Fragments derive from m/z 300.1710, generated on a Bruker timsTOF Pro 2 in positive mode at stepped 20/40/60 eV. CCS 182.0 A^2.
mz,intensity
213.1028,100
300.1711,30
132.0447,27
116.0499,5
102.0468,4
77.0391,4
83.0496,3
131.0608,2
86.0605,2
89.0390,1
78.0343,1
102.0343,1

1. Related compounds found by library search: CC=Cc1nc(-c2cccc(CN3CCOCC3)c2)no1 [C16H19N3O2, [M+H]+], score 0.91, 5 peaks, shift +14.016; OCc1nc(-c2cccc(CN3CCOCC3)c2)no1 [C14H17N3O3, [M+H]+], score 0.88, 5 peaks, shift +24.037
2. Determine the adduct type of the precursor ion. [M+H]+
3. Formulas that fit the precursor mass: C8H23FN7O2P (+0.8 ppm), C17H21N3O2 (+1.2 ppm), C9H25N5O4S (+3.3 ppm); 22 CHNOPSFCl formulas within 10 ppm
4. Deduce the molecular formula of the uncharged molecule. C17H21N3O2
5. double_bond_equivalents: 9
6. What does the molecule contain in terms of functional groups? tertiary amine; benzene ring; morpholine
7. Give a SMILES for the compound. CC=C(C)c1nc(-c2cccc(CN3CCOCC3)c2)no1
